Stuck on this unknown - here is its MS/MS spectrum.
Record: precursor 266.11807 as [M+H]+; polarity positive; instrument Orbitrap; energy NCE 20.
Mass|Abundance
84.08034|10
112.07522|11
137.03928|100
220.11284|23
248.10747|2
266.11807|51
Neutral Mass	265.1114
Precursor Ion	C14H17FNO3+
Fragments	220.11284 C13H15FNO+; 137.03928 C8H6FO+; 112.07522 C6H10NO+; 84.08034 C5H10N+
Neutral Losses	CH2O2 (formic acid (or H2O + CO)) to 220.11284
Formula	C14H16FNO3
Rdbe	7
Groups	carboxylic acid; amide; benzene ring; pyrrolidine; aryl fluoride
Name	1-(3-fluoro-4-methylbenzoyl)-3-methylpyrrolidine-3-carboxylic acid
Smiles	Cc1ccc(C(=O)N2CCC(C)(C(=O)O)C2)cc1F
